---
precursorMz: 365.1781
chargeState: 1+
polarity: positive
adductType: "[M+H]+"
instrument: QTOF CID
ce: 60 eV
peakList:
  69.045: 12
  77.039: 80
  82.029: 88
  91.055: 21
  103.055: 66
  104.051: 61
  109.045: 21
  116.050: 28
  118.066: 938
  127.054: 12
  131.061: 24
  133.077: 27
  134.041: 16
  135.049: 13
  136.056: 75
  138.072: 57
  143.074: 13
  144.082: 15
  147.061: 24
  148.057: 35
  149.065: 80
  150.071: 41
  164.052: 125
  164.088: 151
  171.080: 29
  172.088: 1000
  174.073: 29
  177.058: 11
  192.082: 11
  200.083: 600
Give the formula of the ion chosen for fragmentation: C21H22FN4O+. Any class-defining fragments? 77.039 = phenyl. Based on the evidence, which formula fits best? C21H21FN4O. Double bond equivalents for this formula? 13. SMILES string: Cc1cc(F)cc2c1N(C(=O)Cc1nnc(-c3ccccc3)n1C)CCC2.
